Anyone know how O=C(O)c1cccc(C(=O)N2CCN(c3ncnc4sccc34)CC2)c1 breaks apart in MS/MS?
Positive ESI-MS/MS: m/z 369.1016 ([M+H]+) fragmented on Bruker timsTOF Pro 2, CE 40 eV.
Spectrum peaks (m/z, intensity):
121.0284 (9, C7H5O2+), 133.0290 (16, C8H5O2+), 149.0240 (100, C8H5O3+), 178.0440 (7, C8H8N3S+), 192.0664 (3, C10H10NO3+), 204.0597 (2, C10H10N3S+), 218.0819 (43, C12H12NO3+), 351.0902 (5, C18H15N4O2S+), 369.1019 (11, C18H17N4O3S+)
